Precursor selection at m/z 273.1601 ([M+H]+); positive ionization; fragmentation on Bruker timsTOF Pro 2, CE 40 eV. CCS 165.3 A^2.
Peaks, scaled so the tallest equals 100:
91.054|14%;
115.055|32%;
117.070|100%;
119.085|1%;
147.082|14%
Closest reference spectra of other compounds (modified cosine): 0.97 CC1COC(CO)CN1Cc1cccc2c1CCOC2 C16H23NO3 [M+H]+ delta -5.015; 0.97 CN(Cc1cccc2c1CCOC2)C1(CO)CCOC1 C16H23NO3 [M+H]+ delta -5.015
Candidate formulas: C16H20N2O2 (+1.3 ppm), C13H21FN2O3 (-2.9 ppm), C14H25O3P (-4.8 ppm), C11H20F4N2O (+6.1 ppm), C10H22F2N2O4 (-7.1 ppm); 13 CHNOPSFCl formulas within 10 ppm
What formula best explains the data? C16H20N2O2
Formula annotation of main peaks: 147.082 C10H11O+; 117.070 C9H9+; 115.055 C9H7+; 91.054 C7H7+
SMILES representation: N#CCC1(O)CCN(Cc2cccc3c2CCOC3)C1
